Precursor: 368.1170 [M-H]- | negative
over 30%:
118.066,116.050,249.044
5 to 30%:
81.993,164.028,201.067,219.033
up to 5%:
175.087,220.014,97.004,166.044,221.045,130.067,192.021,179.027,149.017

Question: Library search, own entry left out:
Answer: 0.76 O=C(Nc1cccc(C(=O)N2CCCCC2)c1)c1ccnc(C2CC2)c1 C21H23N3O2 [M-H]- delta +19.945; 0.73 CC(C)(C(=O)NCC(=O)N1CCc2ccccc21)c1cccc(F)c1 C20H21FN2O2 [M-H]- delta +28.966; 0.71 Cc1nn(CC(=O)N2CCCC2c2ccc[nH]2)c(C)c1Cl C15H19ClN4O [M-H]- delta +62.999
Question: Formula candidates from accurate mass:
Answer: C20H20ClN3O2 (-0.3 ppm), C13H19N7O4S (+6.4 ppm), C9H19F4N5O6 (-7.8 ppm); 92 CHNOPSFCl formulas within 10 ppm
Question: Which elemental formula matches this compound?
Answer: C20H20ClN3O2
Question: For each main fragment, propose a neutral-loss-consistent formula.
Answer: 249.044 C12H10ClN2O2-, 164.028 C9H7ClN-, 118.066 C8H8N-, 116.050 C8H6N-, 81.993 C3NO2-
Question: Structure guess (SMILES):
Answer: O=C(NCC(=O)N1CCc2ccccc21)N1CCc2cc(Cl)ccc2C1
Question: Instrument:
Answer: Bruker timsTOF Pro 2
Question: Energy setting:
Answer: 40 eV
Question: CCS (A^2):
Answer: 190.2
